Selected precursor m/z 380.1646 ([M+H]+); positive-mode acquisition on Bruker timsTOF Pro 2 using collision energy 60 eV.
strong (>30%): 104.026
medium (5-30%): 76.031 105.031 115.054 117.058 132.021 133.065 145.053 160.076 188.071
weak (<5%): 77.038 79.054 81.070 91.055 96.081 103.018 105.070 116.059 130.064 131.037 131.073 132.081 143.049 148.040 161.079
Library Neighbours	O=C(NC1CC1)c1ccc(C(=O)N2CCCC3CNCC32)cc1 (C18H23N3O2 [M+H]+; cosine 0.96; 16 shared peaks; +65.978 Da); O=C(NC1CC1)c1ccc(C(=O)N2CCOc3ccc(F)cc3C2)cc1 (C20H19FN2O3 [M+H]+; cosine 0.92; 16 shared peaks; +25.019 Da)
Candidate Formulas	C10H27ClFN7O3S (+1.2 ppm), C18H25N3O4S (+2.0 ppm), C16H22FN7OS (-4.6 ppm), C20H26ClNO4 (+6.0 ppm), C14H27FN5O2PS (-8.9 ppm); 85 CHNOPSFCl formulas within 10 ppm
Formula	C18H25N3O4S
Fragments	188.071 C11H10NO2+; 160.076 C10H10NO+; 145.053 C9H7NO+; 132.081 C9H10N+; 117.058 C8H7N+; 103.018 C7H3O+; 79.054 C6H7+; 76.031 C6H4+
Diagnostic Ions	77.038 = phenyl
Smiles	c1(C(=O)NC2CC2)ccc(C(=O)NC2CCCCC2NS(C)(=O)=O)cc1
